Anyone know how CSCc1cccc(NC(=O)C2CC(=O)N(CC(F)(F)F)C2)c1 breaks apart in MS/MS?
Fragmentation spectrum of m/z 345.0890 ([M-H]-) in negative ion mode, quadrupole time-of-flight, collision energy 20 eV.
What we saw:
160.0218 4 C6H4F2NO2-
180.0283 10 C6H5F3NO2-
234.0597 66 C12H12NO2S-
325.0837 29 C15H15F2N2O2S-
345.0895 100 C15H16F3N2O2S-
